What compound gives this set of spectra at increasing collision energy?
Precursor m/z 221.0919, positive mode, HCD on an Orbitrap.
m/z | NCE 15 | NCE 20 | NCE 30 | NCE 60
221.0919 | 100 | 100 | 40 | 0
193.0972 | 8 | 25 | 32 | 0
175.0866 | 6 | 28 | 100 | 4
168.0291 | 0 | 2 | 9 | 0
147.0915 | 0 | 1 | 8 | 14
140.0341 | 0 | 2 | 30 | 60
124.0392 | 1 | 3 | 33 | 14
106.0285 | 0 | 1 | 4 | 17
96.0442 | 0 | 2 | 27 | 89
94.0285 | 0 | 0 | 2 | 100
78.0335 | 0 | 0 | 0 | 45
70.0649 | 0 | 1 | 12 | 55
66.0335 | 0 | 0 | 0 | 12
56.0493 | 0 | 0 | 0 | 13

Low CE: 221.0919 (C11H13N2O3+) most intense. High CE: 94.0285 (C5H4NO+) most intense.
ADDUCT	[M+H]+
FRAGMENTS	193.0972 C10H13N2O2+, 175.0866 C10H11N2O+, 147.0915 C9H11N2+, 124.0392 C6H6NO2+, 106.0285 C6H4NO+, 96.0442 C5H6NO+, 94.0285 C5H4NO+, 78.0335 C5H4N+
FORMULA	C11H12N2O3
SMILES	O=C(O)c1cccc(C(=O)N2CCCC2)n1
